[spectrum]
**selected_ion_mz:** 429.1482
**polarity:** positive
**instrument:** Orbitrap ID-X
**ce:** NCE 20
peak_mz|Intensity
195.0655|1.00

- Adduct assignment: [M+H]+
- Which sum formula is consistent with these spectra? C22H24N2O5S
- For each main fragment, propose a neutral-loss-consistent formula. 195.0655 C10H11O4+
- Loss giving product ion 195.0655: C12H14N2OS
- Tentative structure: COCCN(C(=O)c1cc(OC)c(OC)c(OC)c1)c1nc(-c2ccccc2)cs1
- Name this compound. Eact
